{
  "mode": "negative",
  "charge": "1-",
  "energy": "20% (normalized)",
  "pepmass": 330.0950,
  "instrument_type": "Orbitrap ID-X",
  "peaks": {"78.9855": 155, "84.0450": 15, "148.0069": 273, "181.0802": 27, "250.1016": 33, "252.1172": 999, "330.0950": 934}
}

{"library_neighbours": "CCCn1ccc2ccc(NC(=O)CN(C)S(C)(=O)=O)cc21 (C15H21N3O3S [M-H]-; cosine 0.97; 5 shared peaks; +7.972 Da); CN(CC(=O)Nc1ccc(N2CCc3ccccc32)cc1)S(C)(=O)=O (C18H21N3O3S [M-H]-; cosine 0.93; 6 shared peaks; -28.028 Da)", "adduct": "[M-H]-", "formula": "C13H21N3O3S2", "rdbe": "5", "groups": "amide, sulfonamide, thiazole", "smiles": "CCC1CCc2nc(NC(=O)CN(C)S(C)(=O)=O)sc2C1"}
